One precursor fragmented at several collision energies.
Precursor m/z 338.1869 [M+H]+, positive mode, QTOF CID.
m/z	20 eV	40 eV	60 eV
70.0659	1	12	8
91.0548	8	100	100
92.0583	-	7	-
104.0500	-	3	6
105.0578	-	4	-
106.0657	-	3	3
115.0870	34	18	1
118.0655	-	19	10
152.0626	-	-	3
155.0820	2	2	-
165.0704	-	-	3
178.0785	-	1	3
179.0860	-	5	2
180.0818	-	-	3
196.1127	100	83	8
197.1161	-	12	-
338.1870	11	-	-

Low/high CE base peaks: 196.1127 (C14H14N+) / 91.0548 (C7H7+).
{"fragments": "196.1127 C14H14N+, 118.0655 C8H8N+, 115.0870 C5H11N2O+, 91.0548 C7H7+, 70.0659 C4H8N+", "formula": "C20H23N3O2", "smiles": "O=C(CN(Cc1ccccc1)c1ccccc1)NC1CCCNC1=O"}
